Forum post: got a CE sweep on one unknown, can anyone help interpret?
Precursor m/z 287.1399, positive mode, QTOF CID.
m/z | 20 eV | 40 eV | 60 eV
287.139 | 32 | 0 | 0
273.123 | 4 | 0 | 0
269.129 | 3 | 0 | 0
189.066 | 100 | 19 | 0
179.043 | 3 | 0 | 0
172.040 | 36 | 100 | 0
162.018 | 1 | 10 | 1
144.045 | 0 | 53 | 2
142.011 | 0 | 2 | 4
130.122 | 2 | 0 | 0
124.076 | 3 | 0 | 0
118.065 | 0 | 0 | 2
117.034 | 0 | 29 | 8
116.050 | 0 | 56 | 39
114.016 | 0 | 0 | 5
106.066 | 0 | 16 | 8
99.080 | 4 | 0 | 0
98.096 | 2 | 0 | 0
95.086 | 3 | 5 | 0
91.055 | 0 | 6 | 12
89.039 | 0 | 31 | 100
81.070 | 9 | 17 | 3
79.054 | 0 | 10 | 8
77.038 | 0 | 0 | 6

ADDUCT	[M+H]+
FORMULA	C16H18N2O3
SMILES	CC(CO)(NC(=O)c1ocnc1-c1ccccc1)C1CC1
